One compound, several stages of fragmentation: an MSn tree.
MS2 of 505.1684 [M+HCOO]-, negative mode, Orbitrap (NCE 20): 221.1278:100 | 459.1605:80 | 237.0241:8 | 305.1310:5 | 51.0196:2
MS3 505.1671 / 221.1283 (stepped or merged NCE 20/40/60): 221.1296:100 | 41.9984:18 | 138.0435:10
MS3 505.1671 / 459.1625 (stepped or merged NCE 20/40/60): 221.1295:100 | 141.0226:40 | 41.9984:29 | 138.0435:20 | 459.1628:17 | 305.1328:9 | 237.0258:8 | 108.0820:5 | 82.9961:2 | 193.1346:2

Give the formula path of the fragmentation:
C24H30ClN4O4S-, minus C12H13ClN2O2S gives C12H17N2O2-
C24H30ClN4O4S-, minus CH2O2 gives C23H28ClN4O2S-
Formula	C23H29ClN4O2S
Smiles	Cc1ncc(Cl)cc1NCc1ccc(C(=O)NC(CC2CCCC2)C(=O)NC2CC2)s1
